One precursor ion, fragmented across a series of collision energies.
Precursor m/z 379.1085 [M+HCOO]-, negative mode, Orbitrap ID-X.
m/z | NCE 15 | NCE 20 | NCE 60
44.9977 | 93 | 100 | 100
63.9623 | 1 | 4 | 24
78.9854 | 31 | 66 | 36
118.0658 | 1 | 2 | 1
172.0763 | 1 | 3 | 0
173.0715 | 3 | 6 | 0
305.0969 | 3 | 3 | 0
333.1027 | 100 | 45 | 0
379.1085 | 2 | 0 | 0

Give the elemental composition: C15H18N4O3S
Candidate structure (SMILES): CS(=O)(=O)C1CCN(C(=O)Cn2cc(-c3ccccc3)nn2)C1
